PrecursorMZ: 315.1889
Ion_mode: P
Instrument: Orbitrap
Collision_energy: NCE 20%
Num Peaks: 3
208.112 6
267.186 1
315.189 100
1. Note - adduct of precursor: [M+H]+
2. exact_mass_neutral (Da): 314.1817
3. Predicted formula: C19H26N2S
4. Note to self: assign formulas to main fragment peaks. 208.112 C15H14N+
5. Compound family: Organoheterocyclic compounds > Quinolines and derivatives > Indoloquinolines
6. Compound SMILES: C(C)CN1CC(CSC)CC2c3cccc4[nH]cc(c34)CC21
7. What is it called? pergolide
